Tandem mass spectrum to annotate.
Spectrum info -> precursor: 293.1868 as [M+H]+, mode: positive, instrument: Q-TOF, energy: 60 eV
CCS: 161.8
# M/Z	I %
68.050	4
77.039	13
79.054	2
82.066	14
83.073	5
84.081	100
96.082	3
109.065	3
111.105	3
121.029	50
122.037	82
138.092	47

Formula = C16H24N2O3
Name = 3-(2-methoxyphenoxy)-1-{2-[(methylamino)methyl]pyrrolidin-1-yl}propan-1-one
Smiles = N1(C(=O)CCOc2ccccc2OC)CCCC1CNC
